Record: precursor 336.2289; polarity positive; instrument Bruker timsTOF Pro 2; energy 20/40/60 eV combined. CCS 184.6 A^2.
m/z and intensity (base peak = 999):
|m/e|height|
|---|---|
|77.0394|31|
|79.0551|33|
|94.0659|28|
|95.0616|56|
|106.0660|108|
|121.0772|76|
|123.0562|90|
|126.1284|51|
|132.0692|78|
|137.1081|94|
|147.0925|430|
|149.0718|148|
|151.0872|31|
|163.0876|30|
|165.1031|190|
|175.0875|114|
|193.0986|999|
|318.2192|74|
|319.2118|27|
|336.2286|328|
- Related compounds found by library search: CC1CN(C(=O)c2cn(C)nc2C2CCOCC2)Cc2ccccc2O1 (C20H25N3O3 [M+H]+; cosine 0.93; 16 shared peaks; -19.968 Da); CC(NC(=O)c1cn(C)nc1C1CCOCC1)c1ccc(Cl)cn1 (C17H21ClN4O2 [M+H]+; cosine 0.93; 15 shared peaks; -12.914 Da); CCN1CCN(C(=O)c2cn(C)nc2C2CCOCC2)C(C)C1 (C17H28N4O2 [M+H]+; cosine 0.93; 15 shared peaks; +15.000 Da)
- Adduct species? [M+H]+
- Enter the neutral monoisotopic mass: 335.2209
- Candidate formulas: C18H29N3O3 (+2.2 ppm), C16H31F2N3S (+2.8 ppm), C16H26FN7 (-5.2 ppm), C12H30N7O2P (+5.3 ppm), C13H27F2N7O (-8.6 ppm); 16 CHNOPSFCl formulas within 10 ppm
- Empirical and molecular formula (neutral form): C18H29N3O3
- Write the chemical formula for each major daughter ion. 193.0986 C10H13N2O2+; 175.0875 C10H11N2O+; 165.1031 C9H13N2O+; 149.0718 C8H9N2O+; 147.0925 C9H11N2+
- Neutral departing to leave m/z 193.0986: C8H17NO
- Compound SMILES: Cn1cc(C(=O)NCC(O)C2CCCCC2)c(C2CCOCC2)n1
- Which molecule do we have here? N-(2-cyclohexyl-2-hydroxyethyl)-1-methyl-3-(oxan-4-yl)-1H-pyrazole-4-carboxamide
